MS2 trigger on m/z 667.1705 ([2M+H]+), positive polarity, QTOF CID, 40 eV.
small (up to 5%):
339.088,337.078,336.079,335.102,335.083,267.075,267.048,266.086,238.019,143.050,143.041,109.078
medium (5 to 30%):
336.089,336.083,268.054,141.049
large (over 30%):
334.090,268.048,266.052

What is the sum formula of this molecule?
C15H16ClN5S
What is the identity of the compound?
3-(3-chlorophenyl)-5-{[3-(1H-imidazol-1-yl)propyl]sulfanyl}-4-methyl-4H-1,2,4-triazole
Structure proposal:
Cn1c(SCCCn2ccnc2)nnc1-c1cccc(Cl)c1
